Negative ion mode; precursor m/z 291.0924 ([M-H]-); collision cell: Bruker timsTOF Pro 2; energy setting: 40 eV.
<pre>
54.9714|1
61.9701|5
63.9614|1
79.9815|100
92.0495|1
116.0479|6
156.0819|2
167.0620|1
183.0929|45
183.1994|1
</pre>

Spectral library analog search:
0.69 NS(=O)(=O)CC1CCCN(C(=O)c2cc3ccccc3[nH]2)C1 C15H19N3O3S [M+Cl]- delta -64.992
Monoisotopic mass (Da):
292.0994
Formula:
C13H16N4O2S
Fragment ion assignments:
183.0929 C12H11N2-, 79.9815 H2NO2S-, 61.9701 NOS-
Can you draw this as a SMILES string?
NS(=O)(=O)NCc1nn(-c2ccccc2)c2c1CCC2
